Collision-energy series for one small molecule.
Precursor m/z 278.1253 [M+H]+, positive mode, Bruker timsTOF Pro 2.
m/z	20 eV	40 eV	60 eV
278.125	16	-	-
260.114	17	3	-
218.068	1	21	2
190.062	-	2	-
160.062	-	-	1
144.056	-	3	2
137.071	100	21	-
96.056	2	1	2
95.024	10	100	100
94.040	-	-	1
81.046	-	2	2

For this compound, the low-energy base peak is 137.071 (C7H9N2O+) and the high-energy base peak is 95.024 (C4H3N2O+).
Write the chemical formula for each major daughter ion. 260.114 C12H14N5O2+; 218.068 C9H8N5O2+; 137.071 C7H9N2O+; 95.024 C4H3N2O+. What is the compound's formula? C12H15N5O3. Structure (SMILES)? CC(C)n1ccc(C(=O)Nc2ccn(CC(=O)O)n2)n1.
